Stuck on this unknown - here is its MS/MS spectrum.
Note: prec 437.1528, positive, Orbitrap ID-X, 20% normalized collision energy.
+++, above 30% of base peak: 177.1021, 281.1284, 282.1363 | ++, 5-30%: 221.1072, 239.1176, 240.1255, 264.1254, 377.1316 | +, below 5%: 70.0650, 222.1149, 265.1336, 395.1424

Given [M+H]+, one obtains M = 437.1528 - 1.0073 = 436.1455 Da.
Mass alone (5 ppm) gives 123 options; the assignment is C24H24N2O4S, error -0.4 ppm, RDBE 14.
Consistent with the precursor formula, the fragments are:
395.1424 C22H23N2O3S+, loss of ketene (C2H2O)
377.1316 C22H21N2O2S+, loss of C2H4O2
282.1363 C17H18N2O2+, loss of C7H7O2S
281.1284 C17H17N2O2+, loss of C7H8O2S
239.1176 C15H15N2O+, loss of C9H10O3S
221.1072 C15H13N2+, loss of C9H12O4S
177.1021 C10H13N2O+, loss of C14H12O3S
In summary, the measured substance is O=S(=O)(c1ccc(C)cc1)N(CC(=O)c1ccccc1)c1cc(C)ccc1NC(C)=O, of composition C24H24N2O4S.
